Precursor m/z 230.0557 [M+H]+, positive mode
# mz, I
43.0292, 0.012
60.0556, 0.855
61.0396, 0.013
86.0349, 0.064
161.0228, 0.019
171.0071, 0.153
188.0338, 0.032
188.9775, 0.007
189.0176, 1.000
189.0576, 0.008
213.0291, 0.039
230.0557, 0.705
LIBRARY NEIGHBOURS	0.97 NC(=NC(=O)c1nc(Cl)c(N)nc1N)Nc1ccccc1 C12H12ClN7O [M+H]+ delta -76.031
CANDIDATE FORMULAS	C9H9F2N3S (-0.4 ppm), C11H7N3O3 (-1.4 ppm), C6H8ClN7O (+2.3 ppm), C6H7F4N3O2 (+4.3 ppm), C6H16ClN3S2 (+4.4 ppm); 7 CHNOPSFCl formulas within 5 ppm
FORMULA	C6H8ClN7O
FRAGMENTS	213.0291 C6H6ClN6O+, 171.0071 C5H4ClN4O+, 86.0349 C2H4N3O+, 60.0556 CH6N3+
NEUTRAL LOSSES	H3N (ammonia) to 213.0291
CLASS	Organoheterocyclic compounds > Diazines > Pyrazines
NAME	Amiloride
SMILES	NC(N)=NC(=O)c1nc(Cl)c(N)nc1N
INSTRUMENT	Orbitrap ID-X
COLLISION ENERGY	NCE 20%
